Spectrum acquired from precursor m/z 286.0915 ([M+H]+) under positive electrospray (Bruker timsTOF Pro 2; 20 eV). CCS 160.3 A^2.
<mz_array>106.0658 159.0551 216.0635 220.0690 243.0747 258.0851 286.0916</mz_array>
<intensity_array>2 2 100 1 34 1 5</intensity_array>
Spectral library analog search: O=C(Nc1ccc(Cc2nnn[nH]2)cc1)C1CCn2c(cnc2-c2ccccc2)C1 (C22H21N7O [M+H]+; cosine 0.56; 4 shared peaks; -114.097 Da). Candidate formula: C11H10F3N5O. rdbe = 8. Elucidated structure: O=C(CC(F)(F)F)Nc1cccc(Cc2nn[nH]n2)c1.
